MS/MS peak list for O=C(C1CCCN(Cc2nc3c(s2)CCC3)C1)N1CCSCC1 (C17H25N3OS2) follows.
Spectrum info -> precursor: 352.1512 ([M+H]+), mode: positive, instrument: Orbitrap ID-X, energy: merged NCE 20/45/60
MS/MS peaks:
352.151 100 C17H26N3OS2+
227.121 50 C11H19N2OS+
215.121 17 C10H19N2OS+
184.079 8 C9H14NOS+
138.037 93 C7H8NS+
126.091 7 C7H12NO+
124.076 3 C7H10NO+
116.053 6 C5H10NS+
112.076 6 C6H10NO+
104.053 4 C4H10NS+
98.096 7 C6H12N+
97.011 7
96.081 3 C6H10N+
84.081 6 C5H10N+
